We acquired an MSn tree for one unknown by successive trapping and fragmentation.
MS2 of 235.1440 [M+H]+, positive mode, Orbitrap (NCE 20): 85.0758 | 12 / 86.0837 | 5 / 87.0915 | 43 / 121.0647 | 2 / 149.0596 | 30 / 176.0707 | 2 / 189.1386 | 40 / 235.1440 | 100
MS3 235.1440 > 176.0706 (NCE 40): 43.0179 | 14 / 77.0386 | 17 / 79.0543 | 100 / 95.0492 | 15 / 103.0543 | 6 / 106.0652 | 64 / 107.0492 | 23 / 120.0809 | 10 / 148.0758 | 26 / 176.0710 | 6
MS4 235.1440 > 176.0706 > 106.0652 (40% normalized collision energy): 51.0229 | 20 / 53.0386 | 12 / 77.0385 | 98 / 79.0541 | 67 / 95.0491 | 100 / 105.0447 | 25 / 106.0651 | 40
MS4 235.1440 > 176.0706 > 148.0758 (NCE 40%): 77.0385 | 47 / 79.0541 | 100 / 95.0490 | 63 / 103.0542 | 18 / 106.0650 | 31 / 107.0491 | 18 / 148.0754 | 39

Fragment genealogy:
C13H19N2O2+ -(C3H9N)-> C10H10NO2+ -(C3H2O2)-> C7H8N+
C13H19N2O2+ -(C3H9N)-> C10H10NO2+ -(CO)-> C9H10NO+
Q: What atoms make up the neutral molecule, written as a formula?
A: C13H18N2O2
Q: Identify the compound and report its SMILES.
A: c1ccc(C)cc1C(C(=O)O)N1CCNCC1
